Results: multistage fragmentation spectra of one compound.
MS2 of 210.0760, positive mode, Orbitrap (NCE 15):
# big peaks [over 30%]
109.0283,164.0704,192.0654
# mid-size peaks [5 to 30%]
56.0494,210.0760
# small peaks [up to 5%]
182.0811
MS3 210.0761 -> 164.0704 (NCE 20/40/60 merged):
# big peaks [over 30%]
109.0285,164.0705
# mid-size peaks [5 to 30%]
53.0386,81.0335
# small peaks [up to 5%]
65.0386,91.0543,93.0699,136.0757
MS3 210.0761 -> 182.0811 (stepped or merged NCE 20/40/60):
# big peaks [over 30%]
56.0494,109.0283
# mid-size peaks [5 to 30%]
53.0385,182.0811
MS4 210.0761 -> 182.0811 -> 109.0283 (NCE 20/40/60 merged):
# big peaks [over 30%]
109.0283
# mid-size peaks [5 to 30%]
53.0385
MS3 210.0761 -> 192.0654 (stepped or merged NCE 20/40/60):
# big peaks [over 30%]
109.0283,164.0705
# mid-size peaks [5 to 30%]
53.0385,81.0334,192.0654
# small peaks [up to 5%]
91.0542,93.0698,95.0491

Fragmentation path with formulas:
C10H12NO4+ -(CH2O2)-> C9H10NO2+
C10H12NO4+ -(CO)-> C9H12NO3+ -(C3H7NO)-> C6H5O2+
C10H12NO4+ -(H2O)-> C10H10NO3+
Question: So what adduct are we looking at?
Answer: [M+H]+
Question: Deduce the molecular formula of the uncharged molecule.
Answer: C10H11NO4
Question: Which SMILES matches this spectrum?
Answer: Cc1ccoc1C(=O)NC1(C(=O)O)CC1
